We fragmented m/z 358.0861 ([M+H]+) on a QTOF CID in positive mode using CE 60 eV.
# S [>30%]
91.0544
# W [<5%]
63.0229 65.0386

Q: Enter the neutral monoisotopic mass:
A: 357.0783
Q: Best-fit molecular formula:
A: C17H15N3O4S
Q: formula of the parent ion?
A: C17H16N3O4S+
Q: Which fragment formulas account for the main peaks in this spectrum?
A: 91.0544 C7H7+
Q: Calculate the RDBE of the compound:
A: 12
Q: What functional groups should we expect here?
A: carboxylic acid, sulfonamide, benzene ring, pyrazole
Q: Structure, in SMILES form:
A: O=C(O)c1ccc(S(=O)(=O)Nc2cnn(Cc3ccccc3)c2)cc1
